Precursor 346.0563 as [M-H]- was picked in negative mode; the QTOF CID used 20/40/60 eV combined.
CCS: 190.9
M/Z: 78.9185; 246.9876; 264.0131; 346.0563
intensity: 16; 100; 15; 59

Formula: C16H18BrN3O
Smiles: O=C(CCC=C)NC(C)c1nc(-c2ccc(Br)cc2)c[nH]1
Name: N-{1-[4-(4-bromophenyl)-1H-imidazol-2-yl]ethyl}pent-4-enamide
